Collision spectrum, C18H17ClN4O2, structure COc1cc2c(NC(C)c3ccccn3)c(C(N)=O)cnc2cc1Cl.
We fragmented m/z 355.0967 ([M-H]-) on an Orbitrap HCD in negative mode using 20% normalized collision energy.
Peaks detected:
>30% at m/z 355.097.
5-30% at m/z 41.998 312.091 337.087.
